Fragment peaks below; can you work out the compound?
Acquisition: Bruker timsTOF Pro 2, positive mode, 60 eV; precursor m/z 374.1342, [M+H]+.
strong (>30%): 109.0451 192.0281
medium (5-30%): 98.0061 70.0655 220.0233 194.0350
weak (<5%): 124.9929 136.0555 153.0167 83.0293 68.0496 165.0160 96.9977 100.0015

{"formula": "C19H20FN3O2S", "smiles": "O=C(NC1CC1)C1CCCN1C(=O)c1cnc(Cc2ccccc2F)s1"}
